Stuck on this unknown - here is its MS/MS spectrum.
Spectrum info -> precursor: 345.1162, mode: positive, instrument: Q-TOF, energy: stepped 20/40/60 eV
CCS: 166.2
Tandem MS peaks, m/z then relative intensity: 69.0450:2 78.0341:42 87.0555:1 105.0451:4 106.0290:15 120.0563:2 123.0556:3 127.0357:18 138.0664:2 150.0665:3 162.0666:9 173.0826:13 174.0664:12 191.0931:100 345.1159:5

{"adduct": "[M+H]+", "formula": "C17H14F2N4O2", "smiles": "c1cc(F)c(CC(=O)NCCc2noc(-c3ccccn3)n2)cc1F"}
